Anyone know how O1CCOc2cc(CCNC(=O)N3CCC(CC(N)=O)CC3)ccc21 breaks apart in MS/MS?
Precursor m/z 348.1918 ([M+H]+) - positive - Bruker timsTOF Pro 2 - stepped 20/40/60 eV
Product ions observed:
M/Z;Abundance;Annotation
348.1925;0.753;C18H26N3O4+
169.0980;0.487;C8H13N2O2+
163.0761;0.103;C10H11O2+
152.0715;0.170;C8H10NO2+
143.1189;0.735;C7H15N2O+
126.0922;1.000;C7H12NO+
124.0764;0.063;C7H10NO+
109.0659;0.075;C7H9O+
95.0503;0.022;C6H7O+
91.0553;0.037;C7H7+
84.0819;0.070;C5H10N+
83.0867;0.024;C6H11+
83.0504;0.072;C5H7O+
82.0665;0.535;C5H8N+
81.0712;0.072;C6H9+
80.0513;0.027;C5H6N+
79.0553;0.025;C6H7+
Ion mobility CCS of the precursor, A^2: 178.9
